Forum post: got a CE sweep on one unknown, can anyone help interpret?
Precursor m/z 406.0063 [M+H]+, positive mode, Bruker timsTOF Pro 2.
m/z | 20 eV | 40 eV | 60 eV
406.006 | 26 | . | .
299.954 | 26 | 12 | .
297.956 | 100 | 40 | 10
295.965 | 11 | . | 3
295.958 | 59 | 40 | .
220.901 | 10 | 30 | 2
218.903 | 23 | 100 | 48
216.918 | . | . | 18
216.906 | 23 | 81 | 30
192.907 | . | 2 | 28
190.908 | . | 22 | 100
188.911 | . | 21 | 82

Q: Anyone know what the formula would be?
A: C16H13BrClN5O
Q: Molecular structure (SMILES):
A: Cc1ccc(-n2nc(C)cc2NC(=O)c2ccc(Br)c(Cl)c2)nn1
